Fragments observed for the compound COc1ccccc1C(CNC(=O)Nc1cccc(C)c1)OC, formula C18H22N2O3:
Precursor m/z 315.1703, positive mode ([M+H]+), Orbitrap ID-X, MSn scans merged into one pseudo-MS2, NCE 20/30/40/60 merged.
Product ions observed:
m/z 65.038 7 C5H5+, 90.046 7 C7H6+, 91.054 24 C7H7+, 95.049 6 C6H7O+, 103.054 5 C8H7+, 108.057 6 C7H8O+, 118.065 31 C8H8N+, 119.073 7 C8H9N+, 121.065 23 C8H9O+, 135.068 7 C8H9NO+, 150.091 100 C9H12NO+, 283.144 12 C17H19N2O2+
